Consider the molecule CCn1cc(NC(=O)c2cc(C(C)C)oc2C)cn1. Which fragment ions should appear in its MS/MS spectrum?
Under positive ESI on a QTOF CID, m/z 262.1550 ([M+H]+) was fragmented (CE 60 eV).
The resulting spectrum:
77.040:0.476 C6H5+
79.055:1.000 C6H7+
81.071:0.822 C6H9+
91.055:0.289 C7H7+
105.071:0.316 C8H9+
109.029:0.529 C6H5O2+
110.035:0.315 C4H4N3O+
151.076:0.109 C9H11O2+
CCS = 172.9
